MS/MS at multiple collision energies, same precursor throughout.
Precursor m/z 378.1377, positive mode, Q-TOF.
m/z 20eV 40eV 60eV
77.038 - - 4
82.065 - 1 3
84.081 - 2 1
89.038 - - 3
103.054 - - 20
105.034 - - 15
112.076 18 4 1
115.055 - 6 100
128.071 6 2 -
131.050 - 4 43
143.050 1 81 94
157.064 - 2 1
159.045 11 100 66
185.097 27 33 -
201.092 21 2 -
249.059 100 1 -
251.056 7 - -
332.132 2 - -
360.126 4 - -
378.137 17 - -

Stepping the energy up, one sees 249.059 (C13H13O3S+) lose its lead to 115.055 (C9H7+).
1. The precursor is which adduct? [M+H]+
2. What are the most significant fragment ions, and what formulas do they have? 249.059 C13H13O3S+; 185.097 C13H13O+; 143.050 C10H7O+; 115.055 C9H7+; 112.076 C6H10NO+
3. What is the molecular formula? C19H23NO5S
4. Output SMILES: CCCOc1ccc(S(=O)(=O)N2CCC(C(=O)O)CC2)c2ccccc12
